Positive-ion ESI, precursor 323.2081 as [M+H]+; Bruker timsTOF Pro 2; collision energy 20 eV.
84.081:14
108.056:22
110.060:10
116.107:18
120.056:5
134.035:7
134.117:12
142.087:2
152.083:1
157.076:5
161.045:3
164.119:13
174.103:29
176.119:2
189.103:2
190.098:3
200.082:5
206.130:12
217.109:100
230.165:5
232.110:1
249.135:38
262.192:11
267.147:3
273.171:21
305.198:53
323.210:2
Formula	C16H26N4O3
Fragments	305.198 C16H25N4O2+; 249.135 C12H17N4O2+; 217.109 C11H13N4O+
Neutral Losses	H2O (water) to 305.198
Smiles	COCCC(C)(O)CNC(=O)Nc1cc(C#N)cn1C(C)(C)C
